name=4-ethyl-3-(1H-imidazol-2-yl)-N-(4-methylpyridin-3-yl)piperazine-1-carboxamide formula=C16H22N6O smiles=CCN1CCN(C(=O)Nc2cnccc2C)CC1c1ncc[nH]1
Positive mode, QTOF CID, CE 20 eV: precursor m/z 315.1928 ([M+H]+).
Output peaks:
m/z 181.1455 (I 999) = C9H17N4+
m/z 135.0560 (I 653) = C7H7N2O+
m/z 113.1078 (I 593) = C6H13N2+
m/z 315.1930 (I 20) = C16H23N6O+
